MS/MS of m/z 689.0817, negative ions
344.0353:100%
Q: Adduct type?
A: [2M-H]-
Q: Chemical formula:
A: C14H16ClNO5S
Q: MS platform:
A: Bruker timsTOF Pro 2
Q: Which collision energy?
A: 40 eV
Q: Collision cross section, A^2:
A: 235.0
